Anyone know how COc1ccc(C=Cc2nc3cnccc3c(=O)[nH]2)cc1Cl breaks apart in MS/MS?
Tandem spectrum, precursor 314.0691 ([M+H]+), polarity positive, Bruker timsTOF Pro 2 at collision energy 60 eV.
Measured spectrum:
178.0058:12 181.0758:14 206.0721:21 207.0798:50 209.0686:16 234.0665:21[C14H8N3O+] 235.0742:100 236.0815:79[C14H10N3O+] 243.0326:21 263.0693:34[C15H9N3O2+] 270.0433:38[C14H9ClN3O+] 298.0388:69[C15H9ClN3O2+]
Collision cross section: 181.3
